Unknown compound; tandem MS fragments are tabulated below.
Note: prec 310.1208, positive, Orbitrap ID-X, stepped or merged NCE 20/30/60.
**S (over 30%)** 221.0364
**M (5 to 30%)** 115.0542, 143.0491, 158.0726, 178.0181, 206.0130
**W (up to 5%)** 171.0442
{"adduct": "[M+H]+", "precursor_ion": "C16H21ClNO3+", "formula": "C16H20ClNO3", "smiles": "CCC(CO)NCc1ccc(-c2ccc(OC)c(Cl)c2)o1"}
